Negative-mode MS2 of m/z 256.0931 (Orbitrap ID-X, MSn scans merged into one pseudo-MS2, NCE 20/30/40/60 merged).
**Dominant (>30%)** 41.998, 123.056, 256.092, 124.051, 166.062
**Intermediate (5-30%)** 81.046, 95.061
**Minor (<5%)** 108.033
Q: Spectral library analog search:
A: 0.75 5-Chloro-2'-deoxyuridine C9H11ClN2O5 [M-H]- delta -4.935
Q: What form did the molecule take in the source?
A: [M-H]-
Q: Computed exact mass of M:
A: 257.1012
Q: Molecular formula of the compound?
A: C10H15N3O5
Q: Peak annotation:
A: 166.062 C7H8N3O2-, 124.051 C5H6N3O-, 123.056 C6H7N2O-, 108.033 C5H4N2O-, 95.061 C5H7N2-, 81.046 C4H5N2-, 41.998 CNO-
Q: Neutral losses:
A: C5H8O4 (an anhydropentose) to 124.051
Q: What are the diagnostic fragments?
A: 41.998 = cyanate
Q: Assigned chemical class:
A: Pyrimidine nucleosides
Q: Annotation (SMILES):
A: Cc1cn(C2OC(CO)C(O)C2O)c(=O)nc1N
Q: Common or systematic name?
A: 5-Methylcytidine
